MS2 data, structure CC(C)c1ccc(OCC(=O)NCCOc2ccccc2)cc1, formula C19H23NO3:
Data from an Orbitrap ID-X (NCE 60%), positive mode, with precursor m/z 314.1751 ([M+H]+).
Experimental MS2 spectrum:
Big peaks	85.0518 [C4H7NO+]
Mid-size peaks	107.0487 [C7H7O+] / 149.0956 [C10H13O+] / 91.0538 [C7H7+] / 44.0493 [C2H6N+] / 178.0860 [C10H12NO2+] / 56.0492 [C3H6N+] / 105.0694 [C8H9+]
